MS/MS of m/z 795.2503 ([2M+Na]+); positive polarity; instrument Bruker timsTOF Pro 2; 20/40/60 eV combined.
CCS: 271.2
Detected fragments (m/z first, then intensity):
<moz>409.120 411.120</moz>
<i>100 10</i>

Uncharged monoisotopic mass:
386.1300
Which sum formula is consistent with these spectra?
C20H22N2O4S
